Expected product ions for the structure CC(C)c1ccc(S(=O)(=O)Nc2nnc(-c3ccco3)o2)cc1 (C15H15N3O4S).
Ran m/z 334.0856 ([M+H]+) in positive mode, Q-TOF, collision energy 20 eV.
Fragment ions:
msms <- data.frame(mz = c(183.0481, 334.0864, 119.0861, 147.0925, 91.0547, 185.0444, 151.0381),
  intensity = c(1.000, 0.880, 0.689, 0.233, 0.075, 0.055, 0.025),
  ion = c("C9H11O2S+", "C15H16N3O4S+", "C9H11+", NA, "C7H7+", NA, NA))
